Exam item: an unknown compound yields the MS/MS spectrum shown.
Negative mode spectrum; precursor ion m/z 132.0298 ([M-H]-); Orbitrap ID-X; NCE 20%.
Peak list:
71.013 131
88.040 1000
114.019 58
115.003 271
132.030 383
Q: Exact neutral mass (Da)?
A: 133.0375
Q: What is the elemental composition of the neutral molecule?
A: C4H7NO4
Q: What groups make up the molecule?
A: carboxylic acid; primary amine
Q: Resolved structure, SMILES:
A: NC(CC(=O)O)C(=O)O
